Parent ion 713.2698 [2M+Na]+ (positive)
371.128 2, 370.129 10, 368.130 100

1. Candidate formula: C19H23NO3S
2. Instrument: Bruker timsTOF Pro 2
3. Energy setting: 60 eV
4. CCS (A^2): 260.0
